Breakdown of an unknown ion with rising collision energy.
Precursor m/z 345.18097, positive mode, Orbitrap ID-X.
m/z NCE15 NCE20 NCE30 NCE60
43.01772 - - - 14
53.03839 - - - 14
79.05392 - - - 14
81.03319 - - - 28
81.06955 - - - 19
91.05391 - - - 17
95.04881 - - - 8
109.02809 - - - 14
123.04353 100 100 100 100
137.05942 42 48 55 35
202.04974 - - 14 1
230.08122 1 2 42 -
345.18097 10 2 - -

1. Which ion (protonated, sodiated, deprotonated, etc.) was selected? [M+H]+
2. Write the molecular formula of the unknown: C19H24N2O4
3. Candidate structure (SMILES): CCCc1occc1C(=O)N1CCN(C(=O)c2cc(C)oc2C)CC1
